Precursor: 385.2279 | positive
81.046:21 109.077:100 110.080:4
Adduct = [M+H]+
Neutral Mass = 384.2195
Formula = C18H32N4O3S
Precursor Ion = C18H33N4O3S+
Fragments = 109.077 C6H9N2+; 81.046 C4H5N2+
Rdbe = 5
Smiles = CCn1cc(CN2CCCN(S(=O)(=O)CCC3CCOCC3)CC2)cn1
Instrument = Bruker timsTOF Pro 2
Collision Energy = 40 eV
Ccs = 198.6
